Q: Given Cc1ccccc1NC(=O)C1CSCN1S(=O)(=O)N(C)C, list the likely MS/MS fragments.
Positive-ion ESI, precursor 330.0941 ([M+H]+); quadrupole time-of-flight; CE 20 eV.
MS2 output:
88.0216(9)
108.0117(3)
118.0656(4)
120.0812(5)
170.0276(5)
195.0264(14)
257.0421(7)
285.0368(100)
CCS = 170.0
